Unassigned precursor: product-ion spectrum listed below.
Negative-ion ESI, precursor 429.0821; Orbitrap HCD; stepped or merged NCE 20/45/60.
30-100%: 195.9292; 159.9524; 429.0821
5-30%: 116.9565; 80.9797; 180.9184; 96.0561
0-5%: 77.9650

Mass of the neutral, [M-H]- basis: 429.0821 + 1.0073 = 430.0894 Da
Taking C17H23ClN4O3S2 from the 162 candidates at 5 ppm (-1.5 ppm error, RDBE 8).
Product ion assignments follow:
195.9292 C4H3ClNO2S2-, loss of C13H19N3O
180.9184 C4H2ClO2S2-, loss of C13H20N4O
116.9565 C4H2ClS-, loss of C13H20N4O3S
96.0561 C4H6N3-, loss of C13H16ClNO3S2
77.9650 NO2S-, loss of C17H22ClN3OS
Substructures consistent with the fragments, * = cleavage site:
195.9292 *N(*)S(=O)(=O)c1ccc(Cl)s1
180.9184 *S(=O)(=O)c1ccc(Cl)s1
116.9565 *c1ccc(Cl)s1
96.0561 *Nc1cc(C)nn1*
The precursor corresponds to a C17H23ClN4O3S2 species with structure S(=O)(=O)(c1ccc(Cl)s1)N1CCC(C(=O)Nc2cc(C)nn2C(C)C)CC1.
